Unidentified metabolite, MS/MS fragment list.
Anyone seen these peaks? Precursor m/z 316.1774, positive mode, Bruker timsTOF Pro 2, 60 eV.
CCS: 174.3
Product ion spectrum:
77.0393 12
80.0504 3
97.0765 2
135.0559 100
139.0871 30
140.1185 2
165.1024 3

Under [M+H]+, neutral M equals 316.1774 - 1.0073 = 315.1701 Da.
Mass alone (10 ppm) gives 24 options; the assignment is C16H21N5O2, error +1.9 ppm, RDBE 9.
Taking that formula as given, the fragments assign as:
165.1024 C9H13N2O+, loss of C7H9N3O
139.0871 C7H11N2O+, loss of C9H11N3O
135.0559 C7H7N2O+, loss of C9H15N3O
77.0393 C6H5+, loss of C10H17N5O2
Substructure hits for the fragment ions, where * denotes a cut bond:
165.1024 *CCCC(c1nnc(C)o1)C(*)C
135.0559 *C(=O)c1n[nH]c2c1CCC2
Candidate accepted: Cc1nnc(C2CCCN(C(=O)c3n[nH]c4c3CCC4)C2C)o1, C16H21N5O2.
